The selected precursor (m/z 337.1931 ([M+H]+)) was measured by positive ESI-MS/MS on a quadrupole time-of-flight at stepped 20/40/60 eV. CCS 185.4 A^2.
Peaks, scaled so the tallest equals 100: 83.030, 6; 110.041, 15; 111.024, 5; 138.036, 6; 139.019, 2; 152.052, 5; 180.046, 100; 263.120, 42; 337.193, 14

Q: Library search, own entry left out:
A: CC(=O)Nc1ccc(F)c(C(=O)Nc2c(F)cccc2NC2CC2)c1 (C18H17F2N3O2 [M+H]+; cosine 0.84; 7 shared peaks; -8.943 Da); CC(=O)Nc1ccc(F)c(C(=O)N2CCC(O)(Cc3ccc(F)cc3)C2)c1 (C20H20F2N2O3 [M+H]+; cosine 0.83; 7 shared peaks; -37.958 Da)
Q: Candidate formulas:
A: C18H25FN2O3 (+2.7 ppm), C18H25F5 (-5.4 ppm), C11H22F2N8O2 (+7.3 ppm), C15H29FN2O3S (-7.3 ppm), C13H23F3N6O (-8.1 ppm); 33 CHNOPSFCl formulas within 10 ppm
Q: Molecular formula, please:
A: C18H25FN2O3
Q: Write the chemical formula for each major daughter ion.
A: 263.120 C14H16FN2O2+, 180.046 C9H7FNO2+, 152.052 C8H7FNO+, 138.036 C7H5FNO+, 110.041 C6H5FN+
Q: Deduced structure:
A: CC(=O)Nc1ccc(F)c(C(=O)N2CCC(OCC(C)C)CC2)c1
Q: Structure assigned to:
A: N-{4-fluoro-3-[4-(2-methylpropoxy)piperidine-1-carbonyl]phenyl}acetamide
